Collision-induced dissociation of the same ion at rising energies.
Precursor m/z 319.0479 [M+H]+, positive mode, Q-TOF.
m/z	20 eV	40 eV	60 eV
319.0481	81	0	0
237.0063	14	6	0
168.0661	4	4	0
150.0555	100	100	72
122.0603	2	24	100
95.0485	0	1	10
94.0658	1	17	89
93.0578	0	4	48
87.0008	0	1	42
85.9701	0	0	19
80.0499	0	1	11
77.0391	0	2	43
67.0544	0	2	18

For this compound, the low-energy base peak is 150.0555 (C8H8NO2+) and the high-energy base peak is 122.0603 (C7H8NO+).
{"fragments": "237.0063 C6H4F3N4OS+, 150.0555 C8H8NO2+, 122.0603 C7H8NO+, 87.0008 C2H3N2S+, 80.0499 C5H6N+", "formula": "C11H9F3N4O2S", "name": "2-(cyclopropylmethyl)-N-[5-(trifluoromethyl)-1,3,4-thiadiazol-2-yl]-1,3-oxazole-4-carboxamide", "smiles": "O=C(Nc1nnc(C(F)(F)F)s1)c1coc(CC2CC2)n1"}
